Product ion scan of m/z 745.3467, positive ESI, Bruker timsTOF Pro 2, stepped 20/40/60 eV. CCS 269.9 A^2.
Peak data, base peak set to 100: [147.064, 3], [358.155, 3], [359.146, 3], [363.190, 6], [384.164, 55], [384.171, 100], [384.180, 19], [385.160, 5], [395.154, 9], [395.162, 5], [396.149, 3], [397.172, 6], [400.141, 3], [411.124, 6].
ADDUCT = [2M+Na]+
FORMULA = C22H23N3O2
PRECURSOR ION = C44H46N6NaO4+
GROUPS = amide, benzene ring, pyrazole
SMILES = Cc1ccc(-c2cc(NC(=O)C3CCOCC3)n(-c3ccccc3)n2)cc1
